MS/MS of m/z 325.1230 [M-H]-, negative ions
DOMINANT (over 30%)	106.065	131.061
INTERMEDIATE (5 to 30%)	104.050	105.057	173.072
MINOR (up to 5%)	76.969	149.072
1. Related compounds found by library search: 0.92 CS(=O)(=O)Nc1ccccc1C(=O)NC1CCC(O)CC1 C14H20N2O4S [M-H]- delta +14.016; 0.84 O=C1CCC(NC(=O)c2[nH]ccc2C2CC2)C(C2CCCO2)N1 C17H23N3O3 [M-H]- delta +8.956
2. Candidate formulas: C15H22N2O4S (+0.8 ppm), C13H27O5PS (-4.3 ppm), C11H24ClN4O3P (+8.7 ppm); 53 CHNOPSFCl formulas within 10 ppm
3. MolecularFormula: C15H22N2O4S
4. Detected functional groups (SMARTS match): amide; aniline nitrogen; sulfonamide; benzene ring
5. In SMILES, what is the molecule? Cc1ccc(NS(C)(=O)=O)c(C(=O)NC(C)C2CCCO2)c1
6. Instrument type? Bruker timsTOF Pro 2
7. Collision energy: 60 eV
8. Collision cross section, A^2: 188.0
